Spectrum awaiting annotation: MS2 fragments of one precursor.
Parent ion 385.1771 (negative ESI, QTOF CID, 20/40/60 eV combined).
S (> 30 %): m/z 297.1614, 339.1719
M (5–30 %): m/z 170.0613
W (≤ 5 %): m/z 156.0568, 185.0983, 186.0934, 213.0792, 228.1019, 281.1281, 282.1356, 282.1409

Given [M+HCOO]-, one obtains M = 385.1771 - 44.9982 = 340.1789 Da.
The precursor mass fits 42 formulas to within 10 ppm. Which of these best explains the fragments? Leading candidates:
C20H24N2O3 +0.6 ppm, 100%
C14H25N6O2P +3.6 ppm, 99%
C13H21FN8O2 +5.1 ppm, 100%
C18H21FN6 -6.7 ppm, 100%
C16H20N8O +8.5 ppm, 100%
Fragments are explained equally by C20H24N2O3 and C18H21FN6; identified formula C20H24N2O3 (+0.6 ppm, RDBE 10).
Given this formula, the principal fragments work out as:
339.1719 C20H23N2O3-, loss of formic acid from the adduct (CH2O2)
297.1614 C18H21N2O2-, loss of C3H4O3
228.1019 C14H14NO2-, loss of C7H11NO3
170.0613 C11H8NO-, loss of C10H17NO4
Fragment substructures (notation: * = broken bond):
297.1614 *N1CCCC(C(=O)NCc2ccc3cc(OC)ccc3c2)C1
228.1019 *C(*)C(=O)NCc1ccc2cc(OC)ccc2c1
170.0613 *NCc1ccc2cc(O*)ccc2c1
Best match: COc1ccc2cc(CNC(=O)C3CCCN(C(C)=O)C3)ccc2c1 [C20H24N2O3]
